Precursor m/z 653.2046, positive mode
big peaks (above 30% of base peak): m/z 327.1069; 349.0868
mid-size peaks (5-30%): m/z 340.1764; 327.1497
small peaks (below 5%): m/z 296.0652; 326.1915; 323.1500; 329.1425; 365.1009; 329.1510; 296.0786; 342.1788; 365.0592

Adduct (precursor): [2M+H]+
Neutral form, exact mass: 326.0991
Determine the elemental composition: C14H13F3N4O2
Instrument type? Bruker timsTOF Pro 2
Which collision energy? 20 eV
Collision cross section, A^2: 238.4
